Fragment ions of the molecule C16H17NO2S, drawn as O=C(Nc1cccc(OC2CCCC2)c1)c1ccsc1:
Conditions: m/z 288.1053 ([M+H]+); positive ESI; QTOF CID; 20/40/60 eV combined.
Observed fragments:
110.9901 (999), 220.0430 (812), 82.9948 (104), 136.0396 (98), 288.1054 (66), 108.0445 (46), 222.0393 (46), 85.0104 (37), 93.0336 (34)
